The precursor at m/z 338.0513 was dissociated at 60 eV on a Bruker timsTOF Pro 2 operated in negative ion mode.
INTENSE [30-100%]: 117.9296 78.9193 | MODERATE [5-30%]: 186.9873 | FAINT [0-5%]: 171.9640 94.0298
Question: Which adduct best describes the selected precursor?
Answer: [M-H]-
Question: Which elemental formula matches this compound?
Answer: C14H18BrN3O2
Question: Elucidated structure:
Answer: CC(C)c1n[nH]c(C(=O)N(C)C(C)c2ccco2)c1Br
Question: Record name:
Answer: 4-bromo-N-[1-(furan-2-yl)ethyl]-N-methyl-3-(propan-2-yl)-1H-pyrazole-5-carboxamide
